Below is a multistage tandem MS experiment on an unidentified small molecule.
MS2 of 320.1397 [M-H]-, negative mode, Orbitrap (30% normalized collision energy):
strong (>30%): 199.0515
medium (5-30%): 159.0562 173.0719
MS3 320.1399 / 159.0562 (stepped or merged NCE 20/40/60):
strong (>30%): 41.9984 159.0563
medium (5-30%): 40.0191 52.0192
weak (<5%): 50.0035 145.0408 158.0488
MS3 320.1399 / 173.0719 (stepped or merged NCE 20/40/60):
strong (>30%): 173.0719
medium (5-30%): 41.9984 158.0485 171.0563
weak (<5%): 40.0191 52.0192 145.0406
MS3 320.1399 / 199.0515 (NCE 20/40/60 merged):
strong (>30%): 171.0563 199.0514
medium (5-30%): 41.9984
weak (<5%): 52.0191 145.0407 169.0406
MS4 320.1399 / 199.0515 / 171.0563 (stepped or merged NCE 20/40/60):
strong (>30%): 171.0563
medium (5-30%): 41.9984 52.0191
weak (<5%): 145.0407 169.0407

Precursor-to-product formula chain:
C19H18N3O2-, minus C10H11NO gives C9H7N2O-
C19H18N3O2-, minus C9H9NO gives C10H9N2O-
C19H18N3O2-, minus C8H11N gives C11H7N2O2-, minus CO gives C10H7N2O-
Formula: C19H19N3O2
Smiles: C(=O)(COc1nc(C)nc2ccccc12)Nc1ccccc1CC
